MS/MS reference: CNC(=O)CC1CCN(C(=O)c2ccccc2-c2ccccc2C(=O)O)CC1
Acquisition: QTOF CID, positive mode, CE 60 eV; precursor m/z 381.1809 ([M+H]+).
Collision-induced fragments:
```
79.0546 : 6 C6H7+
81.0709 : 10 C6H9+
82.0660 : 21 C5H8N+
83.0494 : 3 C5H7O+
83.0865 : 9 C6H11+
98.0972 : 5 C6H12N+
109.0652 : 3 C7H9O+
124.0759 : 4 C7H10NO+
126.0919 : 7 C7H12NO+
127.0549 : 2
140.1077 : 8 C8H14NO+
151.0547 : 17 C12H7+
152.0626 : 67 C12H8+
153.0702 : 100 C12H9+
179.0503 : 8 C13H7O+
181.0655 : 54 C13H9O+
```
CCS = 190.8
